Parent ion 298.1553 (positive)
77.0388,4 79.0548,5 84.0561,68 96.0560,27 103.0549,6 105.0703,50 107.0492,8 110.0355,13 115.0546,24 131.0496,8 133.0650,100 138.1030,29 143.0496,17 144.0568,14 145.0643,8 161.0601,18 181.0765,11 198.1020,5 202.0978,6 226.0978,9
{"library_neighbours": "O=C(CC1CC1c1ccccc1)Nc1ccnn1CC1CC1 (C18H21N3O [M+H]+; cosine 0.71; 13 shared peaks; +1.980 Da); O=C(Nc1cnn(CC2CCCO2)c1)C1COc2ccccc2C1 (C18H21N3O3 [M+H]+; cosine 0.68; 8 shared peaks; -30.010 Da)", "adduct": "[M+H]+", "neutral_mass": "297.1477", "candidate_formulas": "C9H21ClFN7O (0.0 ppm), C17H19N3O2 (+1.0 ppm), C12H25FNO4P (-8.4 ppm); 22 CHNOPSFCl formulas within 10 ppm", "formula": "C17H19N3O2", "fragments": "161.0601 C10H9O2+, 143.0496 C10H7O+, 138.1030 C7H12N3+, 133.0650 C9H9O+, 115.0546 C9H7+, 105.0703 C8H9+, 96.0560 C4H6N3+, 84.0561 C3H6N3+", "smiles": "O=C(Nc1ccnn1C1CCC1)C1CC1c1cccc(O)c1", "instrument": "Bruker timsTOF Pro 2", "collision_energy": "40 eV", "ccs": "180.2"}
